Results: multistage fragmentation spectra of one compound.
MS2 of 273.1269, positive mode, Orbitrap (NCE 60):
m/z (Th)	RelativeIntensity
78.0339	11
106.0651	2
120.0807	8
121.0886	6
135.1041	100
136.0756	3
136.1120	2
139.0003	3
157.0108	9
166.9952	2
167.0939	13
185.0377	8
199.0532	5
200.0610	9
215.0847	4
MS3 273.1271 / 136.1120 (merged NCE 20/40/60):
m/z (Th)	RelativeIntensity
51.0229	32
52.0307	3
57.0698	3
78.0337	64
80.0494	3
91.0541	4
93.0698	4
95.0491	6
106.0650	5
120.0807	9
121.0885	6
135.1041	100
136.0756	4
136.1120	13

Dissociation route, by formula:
C12H21N2O3S+, minus C3H7NO3S gives C9H14N+
How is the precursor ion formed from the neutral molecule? [M+H]+. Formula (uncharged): C12H20N2O3S. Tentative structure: CC(O)CNS(=O)(=O)c1ccc(C(C)(C)C)nc1.
